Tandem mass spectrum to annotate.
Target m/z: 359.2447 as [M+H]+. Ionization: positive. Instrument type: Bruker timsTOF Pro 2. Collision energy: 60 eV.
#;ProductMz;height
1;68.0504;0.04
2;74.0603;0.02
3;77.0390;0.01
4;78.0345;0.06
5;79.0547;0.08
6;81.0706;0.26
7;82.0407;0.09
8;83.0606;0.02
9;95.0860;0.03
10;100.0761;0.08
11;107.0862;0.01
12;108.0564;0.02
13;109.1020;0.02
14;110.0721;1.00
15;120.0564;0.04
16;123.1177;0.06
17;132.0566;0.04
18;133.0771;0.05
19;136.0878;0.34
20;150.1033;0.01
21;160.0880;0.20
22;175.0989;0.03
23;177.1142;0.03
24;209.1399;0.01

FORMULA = C20H30N4O2
SMILES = COC1CC(c2nc(C3CC3)n[nH]2)N(C(=O)C=C2CCC(C)(C)CC2)C1
